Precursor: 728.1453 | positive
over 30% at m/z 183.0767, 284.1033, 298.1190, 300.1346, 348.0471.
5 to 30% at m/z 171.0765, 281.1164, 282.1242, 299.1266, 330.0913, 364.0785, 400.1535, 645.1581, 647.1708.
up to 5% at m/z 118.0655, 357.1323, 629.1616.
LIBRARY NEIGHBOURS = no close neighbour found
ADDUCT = [M+NH4]+
FORMULA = C31H30N6O6S4
FRAGMENTS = 645.1581 C31H29N6O6S2+; 629.1616 C31H29N6O5S2+; 364.0785 C16H18N3O3S2+; 348.0471 C15H14N3O3S2+; 282.1242 C16H16N3O2+; 183.0767 C8H11N2O3+; 171.0765 C7H11N2O3+; 118.0655 C8H8N+
CLASS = Indoles and derivatives / Pyrroloindoles
SMILES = CN1C(=O)C2(Cc3cn(C45CC67SSC(CO)(C(=O)N6C4Nc4ccccc45)N(C)C7=O)c4ccccc34)SSC1(CO)C(=O)N2C
NAME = Chetomin
INSTRUMENT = Orbitrap ID-X
COLLISION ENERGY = NCE 20%
